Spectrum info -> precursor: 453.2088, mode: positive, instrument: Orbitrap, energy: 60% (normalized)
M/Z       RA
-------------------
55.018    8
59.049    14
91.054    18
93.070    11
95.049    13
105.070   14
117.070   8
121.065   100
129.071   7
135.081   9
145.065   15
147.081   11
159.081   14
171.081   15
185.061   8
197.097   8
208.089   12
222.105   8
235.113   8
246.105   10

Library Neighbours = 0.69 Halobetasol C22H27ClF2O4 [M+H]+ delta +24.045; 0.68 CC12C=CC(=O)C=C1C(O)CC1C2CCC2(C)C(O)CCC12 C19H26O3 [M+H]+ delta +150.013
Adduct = [M+H]+
Neutral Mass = 452.2010
Candidate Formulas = C24H30F2O6 (+1.1 ppm), C27H32O4S (-1.3 ppm), C13H29N10O6P (+1.3 ppm), C25H31F3O2S (+4.1 ppm), C17H33N4O8P (-4.6 ppm); 102 CHNOPSFCl formulas within 5 ppm
Formula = C24H30F2O6
Precursor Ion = C24H31F2O6+
Fragments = 121.065 C8H9O+, 105.070 C8H9+, 91.054 C7H7+
Class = Lipids and lipid-like molecules > Steroids and steroid derivatives > Hydroxysteroids
Groups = ketone, alcohol, steroid-type tetracycle
Smiles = CC1(C)OC2CC3C4CC(F)C5=CC(=O)C=CC5(C)C4(F)C(O)CC3(C)C2(C(=O)CO)O1
Name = Fluocinolone acetonide
